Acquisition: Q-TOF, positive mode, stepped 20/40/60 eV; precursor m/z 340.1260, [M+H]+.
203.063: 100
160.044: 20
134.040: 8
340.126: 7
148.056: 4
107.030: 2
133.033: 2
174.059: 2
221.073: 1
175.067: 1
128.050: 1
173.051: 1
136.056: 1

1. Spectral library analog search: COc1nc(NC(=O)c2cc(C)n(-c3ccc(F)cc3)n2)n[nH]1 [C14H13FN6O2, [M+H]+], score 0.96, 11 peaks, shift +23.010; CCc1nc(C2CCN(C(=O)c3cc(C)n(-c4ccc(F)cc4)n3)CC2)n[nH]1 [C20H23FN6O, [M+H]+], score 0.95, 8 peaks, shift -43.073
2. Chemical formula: C19H15F2N3O
3. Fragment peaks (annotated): 203.063 C11H8FN2O+, 160.044 C9H5FN2+, 148.056 C9H7FN+, 134.040 C8H5FN+
4. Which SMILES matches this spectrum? c12cc(F)ccc1N(C(=O)c1cc(C)n(-c3ccc(F)cc3)n1)CC2
